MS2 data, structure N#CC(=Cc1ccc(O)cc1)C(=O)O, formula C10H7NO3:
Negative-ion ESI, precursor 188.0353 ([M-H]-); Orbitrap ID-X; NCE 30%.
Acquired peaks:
50.0032,0.22 [C3N-]
93.0341,1.00 [C6H5O-]
144.0451,0.20 [C9H6NO-]
